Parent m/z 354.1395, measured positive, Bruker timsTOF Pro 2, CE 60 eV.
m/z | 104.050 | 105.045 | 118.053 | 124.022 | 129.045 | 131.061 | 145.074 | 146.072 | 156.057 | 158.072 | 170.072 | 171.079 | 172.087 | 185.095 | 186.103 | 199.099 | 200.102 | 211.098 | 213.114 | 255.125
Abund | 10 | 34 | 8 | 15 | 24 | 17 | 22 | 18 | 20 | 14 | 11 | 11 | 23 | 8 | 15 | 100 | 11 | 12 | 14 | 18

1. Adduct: [M+H]+
2. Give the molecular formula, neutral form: C18H19N5OS
3. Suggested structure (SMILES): Cc1csc(C2CN(c3cc(-c4ccncc4)nc(C)n3)CCO2)n1
